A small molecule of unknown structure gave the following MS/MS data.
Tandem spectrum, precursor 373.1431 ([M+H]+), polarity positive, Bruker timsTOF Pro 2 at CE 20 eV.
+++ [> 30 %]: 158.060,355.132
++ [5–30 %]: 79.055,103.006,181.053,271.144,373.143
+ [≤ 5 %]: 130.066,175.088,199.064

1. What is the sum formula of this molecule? C19H21ClN4O2
2. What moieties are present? amide, alcohol, nitrile, benzene ring, pyrazole, aryl chloride
3. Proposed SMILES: O=C(NC1CC(Cn2cc(Cl)cn2)CC1O)c1c(C)cc(C#N)cc1C
